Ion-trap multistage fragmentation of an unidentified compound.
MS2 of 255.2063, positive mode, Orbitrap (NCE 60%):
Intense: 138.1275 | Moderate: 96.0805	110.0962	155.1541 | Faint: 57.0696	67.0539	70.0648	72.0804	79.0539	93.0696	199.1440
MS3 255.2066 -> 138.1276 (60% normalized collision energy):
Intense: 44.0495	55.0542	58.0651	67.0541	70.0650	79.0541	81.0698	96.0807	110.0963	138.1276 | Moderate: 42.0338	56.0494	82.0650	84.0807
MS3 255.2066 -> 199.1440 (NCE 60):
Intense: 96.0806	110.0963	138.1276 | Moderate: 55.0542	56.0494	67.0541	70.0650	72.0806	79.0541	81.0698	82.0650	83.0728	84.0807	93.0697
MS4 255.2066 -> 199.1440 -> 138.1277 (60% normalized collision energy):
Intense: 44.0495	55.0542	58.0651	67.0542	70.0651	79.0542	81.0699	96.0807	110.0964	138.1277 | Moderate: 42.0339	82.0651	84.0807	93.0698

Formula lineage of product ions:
C14H27N2O2+ -(C5H11NO2)-> C9H16N+
C14H27N2O2+ -(C4H8)-> C10H19N2O2+ -(CH3NO2)-> C9H16N+
Precursor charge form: [M+H]+
Proposed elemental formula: C14H26N2O2
SMILES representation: CC(C)(C)OC(=O)N1CCCCC12CCCNC2
